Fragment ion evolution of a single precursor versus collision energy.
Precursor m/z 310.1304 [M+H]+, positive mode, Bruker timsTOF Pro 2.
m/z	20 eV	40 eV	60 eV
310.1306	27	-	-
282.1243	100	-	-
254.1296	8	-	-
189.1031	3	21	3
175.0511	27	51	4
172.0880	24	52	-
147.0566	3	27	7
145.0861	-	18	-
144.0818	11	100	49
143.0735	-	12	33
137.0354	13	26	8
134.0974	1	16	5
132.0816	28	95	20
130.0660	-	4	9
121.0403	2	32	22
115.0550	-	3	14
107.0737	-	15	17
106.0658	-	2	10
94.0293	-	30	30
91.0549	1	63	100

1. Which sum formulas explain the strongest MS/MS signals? 172.0880 C10H10N3+; 137.0354 C6H5N2O2+; 121.0403 C6H5N2O+; 94.0293 C5H4NO+; 91.0549 C7H7+
2. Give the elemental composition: C16H15N5O2
3. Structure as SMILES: Cc1cccc(-n2nnc(C(=O)Nc3ncccc3O)c2C)c1
4. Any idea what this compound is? N-(3-hydroxypyridin-2-yl)-5-methyl-1-(3-methylphenyl)-1H-1,2,3-triazole-4-carboxamide
